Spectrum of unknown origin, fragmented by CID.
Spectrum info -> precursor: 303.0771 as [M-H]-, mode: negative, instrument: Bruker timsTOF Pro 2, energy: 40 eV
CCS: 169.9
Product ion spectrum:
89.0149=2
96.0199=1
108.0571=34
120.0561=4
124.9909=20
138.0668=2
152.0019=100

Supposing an [M-H]- ion, M works out to 303.0771 + 1.0073 = 304.0844 Da.
Of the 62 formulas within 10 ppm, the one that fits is C13H13ClN6O (+1.4 ppm, RDBE 10).
The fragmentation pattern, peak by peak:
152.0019 C6H3ClN3-, loss of C7H9N3O
124.9909 C5H2ClN2-, loss of C8H10N4O
120.0561 C6H6N3-, loss of C7H6ClN3O
108.0571 C5H6N3-, loss of C8H6ClN3O
The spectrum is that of 3-chloro-6-({[(2S,3S)-2-(1H-1,2,4-triazol-5-yl)oxolan-3-yl]methyl}amino)pyridine-2-carbonitrile, C13H13ClN6O, SMILES c1(Cl)ccc(NCC2CCOC2c2ncn[nH]2)nc1C#N.
